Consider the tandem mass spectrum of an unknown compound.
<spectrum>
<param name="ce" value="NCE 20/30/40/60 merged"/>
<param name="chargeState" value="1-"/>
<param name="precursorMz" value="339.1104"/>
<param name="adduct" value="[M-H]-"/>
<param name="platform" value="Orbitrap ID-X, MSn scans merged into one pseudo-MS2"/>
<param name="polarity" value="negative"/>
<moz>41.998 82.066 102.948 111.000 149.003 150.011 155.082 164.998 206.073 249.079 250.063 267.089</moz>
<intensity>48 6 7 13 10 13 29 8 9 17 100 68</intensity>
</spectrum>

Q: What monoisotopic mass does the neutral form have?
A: 340.1190
Q: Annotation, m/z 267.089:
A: C13H16ClN2O2-
Q: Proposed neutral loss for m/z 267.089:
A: C3H4O2
Q: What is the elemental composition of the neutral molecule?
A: C16H21ClN2O4
Q: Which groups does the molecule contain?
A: carboxylic acid; amide; benzene ring; aryl chloride
Q: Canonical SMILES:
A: CC(C)CC(NC(=O)c1ccc(Cl)cc1)C(=O)NCCC(=O)O
